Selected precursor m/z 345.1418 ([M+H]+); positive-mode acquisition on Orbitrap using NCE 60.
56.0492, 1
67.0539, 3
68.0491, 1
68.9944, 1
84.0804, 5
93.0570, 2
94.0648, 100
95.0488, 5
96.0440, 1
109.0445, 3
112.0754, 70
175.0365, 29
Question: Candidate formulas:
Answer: C16H19F3N2O3 (-0.7 ppm), C13H26ClFN2O3S (+2.5 ppm), C19H21FN2OS (-3.9 ppm), C11H22F2N4O4S (+4.5 ppm); 37 CHNOPSFCl formulas within 5 ppm
Question: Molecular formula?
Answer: C16H19F3N2O3
Question: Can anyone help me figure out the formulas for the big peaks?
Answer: 175.0365 C8H6F3O+; 112.0754 C6H10NO+; 94.0648 C6H8N+
Question: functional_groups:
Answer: amide; secondary amine; benzene ring; pyrrolidine; trifluoromethyl
Question: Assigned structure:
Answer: CN(Cc1ccc(OC(F)(F)F)cc1)C(=O)C1CC2OCCC2N1
